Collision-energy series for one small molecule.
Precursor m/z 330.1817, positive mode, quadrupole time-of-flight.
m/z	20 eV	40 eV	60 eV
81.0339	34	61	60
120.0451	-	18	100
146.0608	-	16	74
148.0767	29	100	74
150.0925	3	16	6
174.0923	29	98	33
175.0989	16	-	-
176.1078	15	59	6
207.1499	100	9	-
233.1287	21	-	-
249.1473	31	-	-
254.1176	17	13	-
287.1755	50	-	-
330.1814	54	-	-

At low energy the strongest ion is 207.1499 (C12H19N2O+), but at high energy 120.0451 (C7H6NO+) outgrows it.
adduct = [M+H]+
fragments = 233.1287 C13H17N2O2+, 207.1499 C12H19N2O+, 176.1078 C11H14NO+, 175.0989 C11H13NO+, 174.0923 C11H12NO+, 150.0925 C9H12NO+, 148.0767 C9H10NO+, 146.0608 C9H8NO+
formula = C18H23N3O3
smiles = c1cccc2c1OC(CN(C)C(=O)NCc1ccco1)CN2CC
